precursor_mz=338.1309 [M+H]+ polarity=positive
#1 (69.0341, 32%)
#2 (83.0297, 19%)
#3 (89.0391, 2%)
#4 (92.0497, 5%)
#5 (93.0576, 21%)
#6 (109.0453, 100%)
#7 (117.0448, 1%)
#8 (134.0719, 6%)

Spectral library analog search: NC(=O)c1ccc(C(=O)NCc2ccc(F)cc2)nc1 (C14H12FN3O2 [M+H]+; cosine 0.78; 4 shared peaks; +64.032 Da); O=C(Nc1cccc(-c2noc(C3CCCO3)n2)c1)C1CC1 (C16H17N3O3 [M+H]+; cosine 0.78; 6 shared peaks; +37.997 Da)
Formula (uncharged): C19H16FN3O2
Give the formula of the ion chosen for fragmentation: C19H17FN3O2+
Assign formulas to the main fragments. 109.0453 C7H6F+, 93.0576 C6H7N+, 92.0497 C6H6N+
What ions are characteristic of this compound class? 109.0453 = fluorobenzyl
What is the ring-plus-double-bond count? 13
Structure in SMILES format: O=C(Cc1cccc(F)c1)Nc1cccc(-c2noc(C3CC3)n2)c1
MS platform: Bruker timsTOF Pro 2
Collision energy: 60 eV
Collision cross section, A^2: 188.7
